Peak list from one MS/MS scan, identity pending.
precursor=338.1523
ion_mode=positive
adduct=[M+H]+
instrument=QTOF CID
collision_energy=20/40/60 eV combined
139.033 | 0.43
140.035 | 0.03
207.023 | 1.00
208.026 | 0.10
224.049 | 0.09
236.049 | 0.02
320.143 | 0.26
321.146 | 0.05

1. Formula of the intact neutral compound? C16H23N3O3S
2. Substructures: amide, alcohol, thiazole, pyrimidine
3. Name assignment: N-(2-hydroxy-2,3-dimethylpentyl)-2,3-dimethyl-5-oxo-5H-[1,3]thiazolo[3,2-a]pyrimidine-6-carboxamide
4. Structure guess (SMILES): CCC(C)C(C)(O)CNC(=O)c1cnc2sc(C)c(C)n2c1=O
